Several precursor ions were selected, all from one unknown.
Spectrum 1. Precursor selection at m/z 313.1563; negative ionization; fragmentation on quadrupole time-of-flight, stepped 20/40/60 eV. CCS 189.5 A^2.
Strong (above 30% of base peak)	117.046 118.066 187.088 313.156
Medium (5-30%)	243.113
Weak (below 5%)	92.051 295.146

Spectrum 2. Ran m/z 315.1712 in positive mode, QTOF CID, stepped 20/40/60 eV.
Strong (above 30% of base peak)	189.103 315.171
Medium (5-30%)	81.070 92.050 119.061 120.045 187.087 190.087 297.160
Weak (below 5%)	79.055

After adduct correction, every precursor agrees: 314.1636 from 313.1563 as [M-H]-, 314.1639 from 315.1712 as [M+H]+.
FORMULA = C18H22N2O3
FRAGMENTS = from the [M+H]+ precursor, 190.087 C11H12NO2+, 189.103 C11H13N2O+, 187.087 C11H11N2O+, 120.045 C7H6NO+, 81.070 C6H9+
SMILES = Cc1nc(-c2ccc(NC(=O)C3CCC(O)CC3)cc2)oc1C
